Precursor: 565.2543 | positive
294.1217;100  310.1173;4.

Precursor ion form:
[2M+Na]+
Empirical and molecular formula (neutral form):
C15H17N3O2
Which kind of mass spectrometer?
Bruker timsTOF Pro 2
Collision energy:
20/40/60 eV combined
CCS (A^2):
226.2
